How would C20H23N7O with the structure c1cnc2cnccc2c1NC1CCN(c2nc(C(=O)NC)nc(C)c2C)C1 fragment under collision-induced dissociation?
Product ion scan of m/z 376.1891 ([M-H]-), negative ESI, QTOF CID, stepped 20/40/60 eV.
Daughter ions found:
+++, >30%: m/z 144.057 376.190
++, 5-30%: m/z 122.072 129.045 168.057 184.088
+, <5%: m/z 157.077 179.093 319.167 348.158
Ion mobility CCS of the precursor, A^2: 202.7
